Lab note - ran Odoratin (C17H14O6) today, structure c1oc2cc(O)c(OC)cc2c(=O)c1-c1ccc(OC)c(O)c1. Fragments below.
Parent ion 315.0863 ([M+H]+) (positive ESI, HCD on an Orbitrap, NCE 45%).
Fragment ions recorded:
30-100% at m/z 300.063,315.087.
5-30% at m/z 167.034,299.056,255.065,283.061,244.073,243.065,184.037,272.068,166.026,240.042.
